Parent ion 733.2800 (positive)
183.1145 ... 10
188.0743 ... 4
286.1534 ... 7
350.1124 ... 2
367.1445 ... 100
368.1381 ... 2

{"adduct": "[2M+H]+", "formula": "C16H22N4O4S", "instrument": "Bruker timsTOF Pro 2", "collision_energy": "40 eV", "ccs": "252.4"}
